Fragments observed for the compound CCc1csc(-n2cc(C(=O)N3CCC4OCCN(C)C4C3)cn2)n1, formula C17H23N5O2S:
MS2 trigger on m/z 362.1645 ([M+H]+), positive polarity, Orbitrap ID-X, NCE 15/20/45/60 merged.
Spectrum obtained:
58.065 3 C3H8N+
140.107 2 C8H14NO+
151.032 6
154.043 7
179.027 100
206.038 28 C9H8N3OS+
287.096 3 C14H15N4OS+
362.164 57 C17H24N5O2S+
